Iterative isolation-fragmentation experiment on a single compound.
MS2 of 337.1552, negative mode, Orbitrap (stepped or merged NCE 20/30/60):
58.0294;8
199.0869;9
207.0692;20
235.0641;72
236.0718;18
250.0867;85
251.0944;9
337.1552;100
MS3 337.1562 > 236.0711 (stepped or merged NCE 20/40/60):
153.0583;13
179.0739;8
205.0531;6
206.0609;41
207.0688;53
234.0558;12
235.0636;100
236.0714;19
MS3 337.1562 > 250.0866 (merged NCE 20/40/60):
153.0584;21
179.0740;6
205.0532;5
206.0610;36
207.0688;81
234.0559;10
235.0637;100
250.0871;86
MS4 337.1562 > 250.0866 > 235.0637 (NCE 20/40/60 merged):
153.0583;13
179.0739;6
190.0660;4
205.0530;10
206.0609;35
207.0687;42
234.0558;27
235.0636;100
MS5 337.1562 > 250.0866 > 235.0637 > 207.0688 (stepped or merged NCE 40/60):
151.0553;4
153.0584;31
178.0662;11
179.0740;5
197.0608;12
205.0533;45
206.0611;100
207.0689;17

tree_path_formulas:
C20H21N2O3- -(C4H9NO)-> C16H12NO2- -(CH3)-> C15H9NO2- -(CO)-> C14H9NO-
adduct: [M-H]-
formula: C20H22N2O3
smiles: COc1cccc(C(CNC(C)=O)c2c[nH]c3ccccc23)c1OC
